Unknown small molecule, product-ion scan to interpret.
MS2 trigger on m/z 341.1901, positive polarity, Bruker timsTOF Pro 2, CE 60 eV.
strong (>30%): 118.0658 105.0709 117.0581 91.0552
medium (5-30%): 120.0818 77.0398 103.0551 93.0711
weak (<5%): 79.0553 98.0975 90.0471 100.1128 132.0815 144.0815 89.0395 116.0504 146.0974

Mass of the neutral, [M+H]+ basis: 341.1901 - 1.0073 = 340.1828 Da
Exam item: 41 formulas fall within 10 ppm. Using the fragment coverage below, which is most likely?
C17H26ClFN4 -0.5 ppm, 100%
C17H28N2O3S +2.2 ppm, 100%
C18H21FN6 +4.9 ppm, 100%
C14H24N6O4 -9.1 ppm, 100%
C17H28N2O3S and C18H21FN6 tie on the fragments. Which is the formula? C17H28N2O3S (+2.2 ppm, RDBE 5).
The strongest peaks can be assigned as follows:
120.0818 C8H10N+, loss of C9H19NO3S
118.0658 C8H8N+, loss of C9H21NO3S
117.0581 C8H7N+, loss of C9H22NO3S
105.0709 C8H9+, loss of C9H20N2O3S
103.0551 C8H7+, loss of C9H22N2O3S
93.0711 C7H9+, loss of C10H20N2O3S
91.0552 C7H7+, loss of C10H22N2O3S; benzyl/tropylium
79.0553 C6H7+, loss of C11H22N2O3S
77.0398 C6H5+, loss of C11H24N2O3S; phenyl
These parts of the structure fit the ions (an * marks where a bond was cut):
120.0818 *Cc1ccccc1CN*
118.0658 *Cc1ccccc1CN*
117.0581 *Cc1ccccc1CN*
105.0709 *Cc1ccccc1C*
Identity: N-({2-[(azepan-1-yl)methyl]phenyl}methyl)-2-methoxyethane-1-sulfonamide, C17H28N2O3S, structure COCCS(=O)(=O)NCc1ccccc1CN1CCCCCC1.
